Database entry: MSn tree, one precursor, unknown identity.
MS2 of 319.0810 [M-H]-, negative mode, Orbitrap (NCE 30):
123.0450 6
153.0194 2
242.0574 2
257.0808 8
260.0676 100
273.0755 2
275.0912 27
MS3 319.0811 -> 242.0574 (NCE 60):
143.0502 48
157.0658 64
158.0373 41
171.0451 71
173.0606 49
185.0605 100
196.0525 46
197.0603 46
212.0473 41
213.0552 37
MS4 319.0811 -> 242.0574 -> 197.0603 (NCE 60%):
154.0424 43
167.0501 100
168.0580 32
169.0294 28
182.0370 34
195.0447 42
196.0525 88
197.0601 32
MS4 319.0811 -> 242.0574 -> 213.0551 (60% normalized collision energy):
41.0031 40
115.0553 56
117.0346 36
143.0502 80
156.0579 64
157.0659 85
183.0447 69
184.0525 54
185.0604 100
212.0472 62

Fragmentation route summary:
C16H15O7- -(C2H5O3)-> C14H10O4- -(CHO2)-> C13H9O2-
C16H15O7- -(C2H5O3)-> C14H10O4- -(CHO)-> C13H9O3-
{"formula": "C16H16O7", "class": "Diphenylethers", "smiles": "COc1cc(O)c(Oc2cc(C)cc(O)c2C(=O)O)c(CO)c1", "name": "barceloneic acid A"}
